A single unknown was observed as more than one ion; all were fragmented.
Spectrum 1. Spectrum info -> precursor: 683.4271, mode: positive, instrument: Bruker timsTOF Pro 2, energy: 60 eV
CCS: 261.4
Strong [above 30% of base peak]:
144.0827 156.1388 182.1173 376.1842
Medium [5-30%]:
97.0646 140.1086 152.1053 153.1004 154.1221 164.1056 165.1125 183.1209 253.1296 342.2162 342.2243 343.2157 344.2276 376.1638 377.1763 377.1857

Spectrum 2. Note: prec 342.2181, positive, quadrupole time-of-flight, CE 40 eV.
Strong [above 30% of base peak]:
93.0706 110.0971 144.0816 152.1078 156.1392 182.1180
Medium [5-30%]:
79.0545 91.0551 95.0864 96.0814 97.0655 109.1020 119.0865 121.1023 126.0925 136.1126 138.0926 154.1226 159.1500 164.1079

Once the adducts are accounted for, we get 341.2099 from 683.4271 as [2M+H]+, 341.2108 from 342.2181 as [M+H]+.
Formula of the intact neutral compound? C20H27N3O2
Key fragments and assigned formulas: from the [M+H]+ precursor, 156.1392 C9H18NO+; 152.1078 C9H14NO+; 144.0816 C10H10N+; 110.0971 C7H12N+; 93.0706 C7H9+
Enter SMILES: O=C(NCCc1ccc2[nH]ccc2c1)N1CCCC2(CCOCC2)C1
